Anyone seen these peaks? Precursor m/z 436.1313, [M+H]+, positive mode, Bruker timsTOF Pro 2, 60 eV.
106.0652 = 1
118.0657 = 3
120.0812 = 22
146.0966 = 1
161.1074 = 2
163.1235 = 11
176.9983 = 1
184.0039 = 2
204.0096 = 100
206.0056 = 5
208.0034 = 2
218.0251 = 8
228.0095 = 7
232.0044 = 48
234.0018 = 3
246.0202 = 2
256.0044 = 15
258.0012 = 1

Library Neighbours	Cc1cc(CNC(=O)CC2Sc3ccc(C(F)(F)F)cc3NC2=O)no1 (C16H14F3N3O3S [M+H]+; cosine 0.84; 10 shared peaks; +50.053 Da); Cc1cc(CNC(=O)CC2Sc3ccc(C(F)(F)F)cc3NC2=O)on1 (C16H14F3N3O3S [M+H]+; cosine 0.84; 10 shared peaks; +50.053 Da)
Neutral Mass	435.1228
Formula	C21H20F3N3O2S
Fragments	256.0044 C11H5F3NOS+, 232.0044 C9H5F3NOS+, 228.0095 C10H5F3NS+, 218.0251 C9H7F3NS+, 204.0096 C8H5F3NS+, 163.1235 C10H15N2+, 120.0812 C8H10N+
Smiles	N1C(=O)C(CC(=O)N2CCN(c3ccccc3)CC2)Sc2ccc(C(F)(F)F)cc21
